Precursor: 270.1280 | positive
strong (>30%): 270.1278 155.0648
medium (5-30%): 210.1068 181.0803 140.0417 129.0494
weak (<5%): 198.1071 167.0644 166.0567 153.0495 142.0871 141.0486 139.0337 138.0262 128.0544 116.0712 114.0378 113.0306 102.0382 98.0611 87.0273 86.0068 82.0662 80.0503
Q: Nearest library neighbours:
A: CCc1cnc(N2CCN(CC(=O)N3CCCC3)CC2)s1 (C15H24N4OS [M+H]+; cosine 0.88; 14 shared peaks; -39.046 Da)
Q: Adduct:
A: [M+H]+
Q: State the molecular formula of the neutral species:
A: C12H19N3O2S
Q: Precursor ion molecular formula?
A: C12H20N3O2S+
Q: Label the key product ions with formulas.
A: 210.1068 C10H16N3S+; 181.0803 C9H13N2S+; 155.0648 C7H11N2S+; 142.0871 C7H12NO2+; 141.0486 C6H9N2S+; 140.0417 C6H8N2S+; 129.0494 C5H9N2S+; 82.0662 C5H8N+
Q: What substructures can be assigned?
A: carboxylic acid, tertiary amine, piperazine, thiazole
Q: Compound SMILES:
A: CCc1cnc(N2CCN(CCC(=O)O)CC2)s1
Q: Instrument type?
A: Bruker timsTOF Pro 2
Q: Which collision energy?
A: 20/40/60 eV combined
Q: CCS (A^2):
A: 163.7
